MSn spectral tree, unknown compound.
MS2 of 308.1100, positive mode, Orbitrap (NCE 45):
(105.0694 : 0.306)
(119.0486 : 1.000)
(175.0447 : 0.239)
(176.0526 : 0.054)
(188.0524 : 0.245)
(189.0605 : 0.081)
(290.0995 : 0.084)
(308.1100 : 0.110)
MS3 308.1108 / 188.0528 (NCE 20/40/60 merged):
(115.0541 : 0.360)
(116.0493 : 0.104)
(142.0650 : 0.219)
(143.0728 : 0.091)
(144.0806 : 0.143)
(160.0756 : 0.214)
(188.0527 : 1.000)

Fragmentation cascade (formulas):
C19H18NOS+, minus C8H8O gives C11H10NS+
Q: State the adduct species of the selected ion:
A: [M+H]+
Q: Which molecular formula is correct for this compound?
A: C19H17NOS
Q: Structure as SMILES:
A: Cc1ccc(C(=O)CSc2cc(C)c3ccccc3n2)cc1
